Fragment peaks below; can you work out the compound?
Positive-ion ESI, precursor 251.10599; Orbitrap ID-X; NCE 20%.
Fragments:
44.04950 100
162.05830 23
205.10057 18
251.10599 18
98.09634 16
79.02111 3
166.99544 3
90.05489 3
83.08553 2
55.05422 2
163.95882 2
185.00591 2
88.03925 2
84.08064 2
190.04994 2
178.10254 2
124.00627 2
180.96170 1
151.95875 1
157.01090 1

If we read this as [M+H]+, the neutral should be 251.10599 - 1.0073 = 250.0987 Da.
Formula: C9H18N2O4S, -0.1 ppm, RDBE 2 (one of 9 candidates at 5 ppm).
Formulas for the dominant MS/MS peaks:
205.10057 C8H17N2O2S+, loss of formic acid (or H2O + CO) (CH2O2)
162.05830 C6H12NO2S+, loss of C3H7NO2
98.09634 C6H12N+, loss of C3H7NO4S
44.04950 C2H6N+, loss of C7H13NO4S
Give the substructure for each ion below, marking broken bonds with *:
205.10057 *CN(C)S(=O)(=O)N1CCCCC1C
162.05830 *S(=O)(=O)N1CCCCC1C
98.09634 *N1CCCCC1C
Annotation: CC1CCCCN1S(=O)(=O)N(C)CC(=O)O, C9H18N2O4S
